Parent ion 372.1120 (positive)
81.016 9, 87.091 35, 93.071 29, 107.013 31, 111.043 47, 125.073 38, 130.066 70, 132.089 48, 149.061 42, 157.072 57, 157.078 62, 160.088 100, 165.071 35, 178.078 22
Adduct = [M+H]+
Formula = C16H21NO7S
Fragments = 157.072 C7H11NO3+; 149.061 C9H9O2+; 111.043 C6H7O2+; 107.013 C6H3O2+; 93.071 C7H9+
Smiles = N(CC1(C(=O)O)CCOCC1)S(=O)(=O)c1ccc2c(c1)OCCCO2
Instrument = Bruker timsTOF Pro 2
Collision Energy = 60 eV
Ccs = 196.8
